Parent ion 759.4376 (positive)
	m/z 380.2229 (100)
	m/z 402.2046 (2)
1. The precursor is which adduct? [2M+H]+
2. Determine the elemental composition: C24H29NO3
3. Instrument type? Bruker timsTOF Pro 2
4. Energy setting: 20 eV
5. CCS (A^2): 274.1
